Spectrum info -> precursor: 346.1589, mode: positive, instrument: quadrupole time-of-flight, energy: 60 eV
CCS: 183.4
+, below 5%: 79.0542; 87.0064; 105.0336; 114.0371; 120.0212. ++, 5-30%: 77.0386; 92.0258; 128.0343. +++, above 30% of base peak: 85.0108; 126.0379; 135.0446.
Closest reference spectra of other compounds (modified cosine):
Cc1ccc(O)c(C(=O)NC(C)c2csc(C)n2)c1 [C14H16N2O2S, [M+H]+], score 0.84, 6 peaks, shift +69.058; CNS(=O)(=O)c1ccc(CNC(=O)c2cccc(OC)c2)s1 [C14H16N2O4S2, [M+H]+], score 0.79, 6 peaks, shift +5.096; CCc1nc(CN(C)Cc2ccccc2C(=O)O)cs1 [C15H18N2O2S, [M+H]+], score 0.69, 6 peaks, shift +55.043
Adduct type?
[M+H]+
Top-ranked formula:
C18H23N3O2S
Assign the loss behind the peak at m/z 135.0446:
C10H17N3S
Elucidated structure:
c1ccc(C(=O)N2CCN(Cc3sc(C)nc3C)CC2)c(OC)c1
